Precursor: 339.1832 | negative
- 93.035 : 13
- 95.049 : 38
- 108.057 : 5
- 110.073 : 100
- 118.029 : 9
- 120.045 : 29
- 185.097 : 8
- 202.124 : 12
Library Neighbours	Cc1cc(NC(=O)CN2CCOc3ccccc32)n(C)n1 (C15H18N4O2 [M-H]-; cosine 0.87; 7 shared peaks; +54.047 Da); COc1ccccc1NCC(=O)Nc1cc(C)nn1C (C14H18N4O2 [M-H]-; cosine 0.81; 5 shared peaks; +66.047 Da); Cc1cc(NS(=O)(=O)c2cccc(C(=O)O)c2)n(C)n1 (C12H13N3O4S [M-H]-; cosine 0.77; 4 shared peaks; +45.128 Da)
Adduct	[M-H]-
Candidate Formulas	C19H24N4O2 (+1.6 ppm), C12H29N4O5P (+8.6 ppm), C17H34Cl2O2 (-9.1 ppm), C16H25F5N2 (-9.7 ppm); 38 CHNOPSFCl formulas within 10 ppm
Formula	C19H24N4O2
Precursor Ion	C19H23N4O2-
Fragments	202.124 C13H16NO-; 120.045 C7H6NO-; 110.073 C5H8N3-; 95.049 C6H7O-; 93.035 C6H5O-
Smiles	Cc1cc(NC(=O)NC2CC3(CCCC3)Oc3ccccc32)n(C)n1
Name	1-{3,4-dihydrospiro[1-benzopyran-2,1'-cyclopentan]-4-yl}-3-(1,3-dimethyl-1H-pyrazol-5-yl)urea
Instrument	Bruker timsTOF Pro 2
Collision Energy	40 eV
Ccs	193.4
